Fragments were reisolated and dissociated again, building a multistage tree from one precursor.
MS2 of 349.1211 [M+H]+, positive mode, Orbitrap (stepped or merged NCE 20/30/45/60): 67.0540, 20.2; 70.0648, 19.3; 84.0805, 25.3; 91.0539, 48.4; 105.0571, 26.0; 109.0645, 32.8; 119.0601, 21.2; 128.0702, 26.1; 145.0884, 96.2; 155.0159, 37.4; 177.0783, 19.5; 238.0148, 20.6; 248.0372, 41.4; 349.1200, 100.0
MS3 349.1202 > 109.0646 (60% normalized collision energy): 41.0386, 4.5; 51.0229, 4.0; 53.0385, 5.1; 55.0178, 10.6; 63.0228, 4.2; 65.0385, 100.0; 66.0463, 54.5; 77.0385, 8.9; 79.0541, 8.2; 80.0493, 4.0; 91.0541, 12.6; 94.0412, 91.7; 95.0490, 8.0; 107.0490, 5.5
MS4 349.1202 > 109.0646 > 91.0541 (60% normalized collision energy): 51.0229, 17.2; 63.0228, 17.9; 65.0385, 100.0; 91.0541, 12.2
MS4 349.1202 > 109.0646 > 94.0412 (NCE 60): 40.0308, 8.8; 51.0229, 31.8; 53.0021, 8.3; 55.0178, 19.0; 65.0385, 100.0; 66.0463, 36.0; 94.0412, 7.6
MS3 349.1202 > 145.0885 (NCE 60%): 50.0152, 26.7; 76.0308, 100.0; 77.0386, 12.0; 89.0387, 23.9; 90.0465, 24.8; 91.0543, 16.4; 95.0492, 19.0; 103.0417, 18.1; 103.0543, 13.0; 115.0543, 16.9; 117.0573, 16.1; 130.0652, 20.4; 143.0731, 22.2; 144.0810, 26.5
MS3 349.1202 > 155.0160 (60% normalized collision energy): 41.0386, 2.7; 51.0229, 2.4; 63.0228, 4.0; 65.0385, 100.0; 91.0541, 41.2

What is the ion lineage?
C17H21N2O4S+ -(C10H14N2O2)-> C7H7O2S+
Q: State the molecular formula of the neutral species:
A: C17H20N2O4S
Q: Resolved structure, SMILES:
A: Cc1ccc(S(=O)(=O)n2ccc(C(=O)N3CCC(CO)C3)c2)cc1
Q: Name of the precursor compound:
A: {1-[1-(4-methylbenzenesulfonyl)-1H-pyrrole-3-carbonyl]pyrrolidin-3-yl}methanol
